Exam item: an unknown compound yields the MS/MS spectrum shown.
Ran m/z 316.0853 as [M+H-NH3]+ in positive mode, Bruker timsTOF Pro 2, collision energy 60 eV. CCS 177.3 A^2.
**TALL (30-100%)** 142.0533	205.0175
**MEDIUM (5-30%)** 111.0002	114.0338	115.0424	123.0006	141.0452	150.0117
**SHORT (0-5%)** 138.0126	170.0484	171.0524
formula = C16H17ClN4O2
smiles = NC(=O)C1(NC(=O)c2ccn(-c3ccccc3Cl)n2)CCCC1
